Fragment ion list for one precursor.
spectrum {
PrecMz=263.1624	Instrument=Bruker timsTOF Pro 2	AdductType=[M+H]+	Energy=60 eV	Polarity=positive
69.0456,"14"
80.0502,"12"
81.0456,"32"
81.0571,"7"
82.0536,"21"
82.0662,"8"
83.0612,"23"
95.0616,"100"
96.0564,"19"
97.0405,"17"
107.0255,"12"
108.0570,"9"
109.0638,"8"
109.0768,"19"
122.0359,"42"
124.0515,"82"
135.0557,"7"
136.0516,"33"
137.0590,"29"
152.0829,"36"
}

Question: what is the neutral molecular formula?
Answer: C12H18N6O
Question: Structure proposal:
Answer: CCc1nn(C)cc1NC(=O)NCc1c[nH]nc1C
Question: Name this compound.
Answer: 3-(3-ethyl-1-methyl-1H-pyrazol-4-yl)-1-[(3-methyl-1H-pyrazol-4-yl)methyl]urea
